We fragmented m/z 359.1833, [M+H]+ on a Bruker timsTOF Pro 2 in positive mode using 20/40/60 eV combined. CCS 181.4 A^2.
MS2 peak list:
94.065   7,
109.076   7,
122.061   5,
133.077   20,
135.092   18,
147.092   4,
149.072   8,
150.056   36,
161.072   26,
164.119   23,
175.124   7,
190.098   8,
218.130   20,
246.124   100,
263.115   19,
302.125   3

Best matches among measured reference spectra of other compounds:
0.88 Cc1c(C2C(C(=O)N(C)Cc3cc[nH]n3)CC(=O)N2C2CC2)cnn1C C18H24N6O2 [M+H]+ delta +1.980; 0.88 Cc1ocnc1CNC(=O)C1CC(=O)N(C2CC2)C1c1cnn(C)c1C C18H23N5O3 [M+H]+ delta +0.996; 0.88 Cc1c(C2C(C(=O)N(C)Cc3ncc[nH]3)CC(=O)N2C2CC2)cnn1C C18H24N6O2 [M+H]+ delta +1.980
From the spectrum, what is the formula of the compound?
C17H22N6O3
Label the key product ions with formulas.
246.124 C13H16N3O2+, 161.072 C9H9N2O+, 150.056 C8H8NO2+
What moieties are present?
amide; lactam; pyrazole
Which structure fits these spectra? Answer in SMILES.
Cc1c(C2C(C(=O)N(C)Cc3ncon3)CC(=O)N2C2CC2)cnn1C
